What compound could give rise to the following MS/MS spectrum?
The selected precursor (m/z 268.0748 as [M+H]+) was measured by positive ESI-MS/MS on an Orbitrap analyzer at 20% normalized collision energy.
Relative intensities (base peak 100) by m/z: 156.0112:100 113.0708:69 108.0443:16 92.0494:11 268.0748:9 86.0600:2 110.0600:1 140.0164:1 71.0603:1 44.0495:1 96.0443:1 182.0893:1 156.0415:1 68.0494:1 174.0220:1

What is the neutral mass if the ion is [M+H]+? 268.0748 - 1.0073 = 267.0675 Da.
5 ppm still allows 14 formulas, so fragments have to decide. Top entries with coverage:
C11H13N3O3S -0.9 ppm, 99%
C9H7F2N7O -1.8 ppm, 65%
C6H14ClN7OS +2.3 ppm, 50%
C8H11F2N3O5 +3.2 ppm, 50%
m/z 113.0708 cannot arise from C9H7F2N7O, but from C11H13N3O3S it is readily C5H9N2O+.
The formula C11H13N3O3S best accounts for the observed fragments, at -0.9 ppm and RDBE 7.
Major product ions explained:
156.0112 C6H6NO2S+, loss of C5H8N2O
113.0708 C5H9N2O+, loss of C6H5NO2S
92.0494 C6H6N+, loss of C5H8N2O3S
Interpreted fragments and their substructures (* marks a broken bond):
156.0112 *S(=O)(=O)c1ccc(N)cc1
113.0708 *Nc1onc(C)c1C
92.0494 *c1ccc(N)cc1
Assigned: sulfisoxazole / C11H13N3O3S / Cc1noc(NS(=O)(=O)c2ccc(N)cc2)c1C
